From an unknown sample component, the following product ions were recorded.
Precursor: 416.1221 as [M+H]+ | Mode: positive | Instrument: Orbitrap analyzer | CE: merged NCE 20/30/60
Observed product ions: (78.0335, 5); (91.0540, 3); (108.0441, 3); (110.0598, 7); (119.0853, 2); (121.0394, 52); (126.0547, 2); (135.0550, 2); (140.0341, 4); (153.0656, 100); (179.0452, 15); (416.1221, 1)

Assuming [M+H]+, subtracting the adduct gives 416.1221 - 1.0073 = 415.1148 Da for the neutral.
Taking C21H16F3N3O3 from the 97 candidates at 5 ppm (+1.1 ppm error, RDBE 14).
MS2 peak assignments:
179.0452 C8H7N2O3+, loss of C13H10F3N
153.0656 C7H9N2O2+, loss of C14H8F3NO
121.0394 C6H5N2O+, loss of C15H12F3NO2
110.0598 C6H8NO+, loss of C15H9F3N2O2
108.0441 C6H6NO+, loss of C15H11F3N2O2
78.0335 C5H4N+, loss of C16H13F3N2O3
Likely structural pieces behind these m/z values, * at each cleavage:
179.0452 *C(=O)NC(=O)c1cnccc1OC
153.0656 *NC(=O)c1cnccc1OC
121.0394 *NC(=O)c1cnccc1*
110.0598 *c1cnccc1OC
The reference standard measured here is S1P1 Agonist III, C21H16F3N3O3, COc1ccncc1C(=O)NC(=O)Nc1ccc(-c2ccccc2)c(C(F)(F)F)c1.
